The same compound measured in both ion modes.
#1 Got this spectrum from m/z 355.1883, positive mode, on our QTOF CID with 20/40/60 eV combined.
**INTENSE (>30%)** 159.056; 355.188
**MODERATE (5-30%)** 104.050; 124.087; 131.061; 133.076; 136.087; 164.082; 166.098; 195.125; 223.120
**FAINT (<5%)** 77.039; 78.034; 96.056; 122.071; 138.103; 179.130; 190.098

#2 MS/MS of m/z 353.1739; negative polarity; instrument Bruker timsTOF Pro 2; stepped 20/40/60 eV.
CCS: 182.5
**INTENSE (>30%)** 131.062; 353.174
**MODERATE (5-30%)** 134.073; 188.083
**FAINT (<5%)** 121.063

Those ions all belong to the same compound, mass 354.1810 from 355.1883 as [M+H]+, 354.1812 from 353.1739 as [M-H]-.
Question: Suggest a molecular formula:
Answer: C18H22N6O2
Question: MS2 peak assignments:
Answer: from the [M-H]- precursor, 188.083 C10H10N3O-; 134.073 C7H8N3-; 131.062 C8H7N2-
Question: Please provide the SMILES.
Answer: Cc1ccc2ncc(C(=O)N(C)CC3OCCC3c3nc(C)n[nH]3)n2c1
